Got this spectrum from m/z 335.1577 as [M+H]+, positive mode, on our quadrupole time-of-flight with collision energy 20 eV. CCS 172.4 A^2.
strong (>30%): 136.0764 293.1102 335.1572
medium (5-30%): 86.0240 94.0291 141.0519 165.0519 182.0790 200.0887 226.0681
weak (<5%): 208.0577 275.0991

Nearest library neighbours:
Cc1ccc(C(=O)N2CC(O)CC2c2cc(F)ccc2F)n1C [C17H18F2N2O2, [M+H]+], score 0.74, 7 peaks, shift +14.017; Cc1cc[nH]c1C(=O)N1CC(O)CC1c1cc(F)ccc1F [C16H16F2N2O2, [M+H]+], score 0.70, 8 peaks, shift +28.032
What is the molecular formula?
C18H20F2N2O2
Identify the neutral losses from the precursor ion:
C3H6 (propene) to 293.1102
SMILES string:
CC(C)n1cccc1C(=O)N1CC(O)CC1c1cc(F)ccc1F
